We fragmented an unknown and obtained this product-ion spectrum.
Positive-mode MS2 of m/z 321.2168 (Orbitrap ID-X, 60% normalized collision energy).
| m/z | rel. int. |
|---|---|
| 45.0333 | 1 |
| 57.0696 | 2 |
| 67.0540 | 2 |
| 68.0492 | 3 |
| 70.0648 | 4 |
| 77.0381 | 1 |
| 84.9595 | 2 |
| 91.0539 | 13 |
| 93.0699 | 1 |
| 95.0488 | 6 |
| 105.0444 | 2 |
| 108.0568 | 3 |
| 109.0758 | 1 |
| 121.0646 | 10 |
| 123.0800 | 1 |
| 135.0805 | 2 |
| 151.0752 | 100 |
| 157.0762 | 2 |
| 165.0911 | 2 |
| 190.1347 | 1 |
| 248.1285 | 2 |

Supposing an [M+H]+ ion, M works out to 321.2168 - 1.0073 = 320.2095 Da.
7 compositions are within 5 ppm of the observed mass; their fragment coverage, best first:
C18H28N2O3 -1.5 ppm, 98%
C13H29ClN6O +1.2 ppm, 70%
C11H28N8OS -3.6 ppm, 17%
With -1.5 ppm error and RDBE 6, C18H28N2O3 fits the fragments better than the alternatives.
Diagnostic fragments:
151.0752 C9H11O2+, loss of C9H18N2O
121.0646 C8H9O+, loss of C10H20N2O2
95.0488 C6H7O+, loss of C12H22N2O2
91.0539 C7H7+, loss of C11H22N2O3; benzyl/tropylium
70.0648 C4H8N+, loss of C14H21NO3; pyrrolinium (proline/pyrrolidine immonium)
What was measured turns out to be c1(CN2CCC(C(=O)NC(C)(C)C)C2)cc(OC)cc(OC)c1, i.e. C18H28N2O3.
